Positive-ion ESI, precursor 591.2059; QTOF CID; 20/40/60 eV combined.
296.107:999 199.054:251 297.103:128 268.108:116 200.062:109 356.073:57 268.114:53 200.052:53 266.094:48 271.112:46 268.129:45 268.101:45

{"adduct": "[2M+H]+", "formula": "C13H17N3O3S", "fragments": "199.054 C8H11N2O2S+", "smiles": "c1nc(N2CCN(C3CC3)C(=O)C2)ccc1S(C)(=O)=O"}
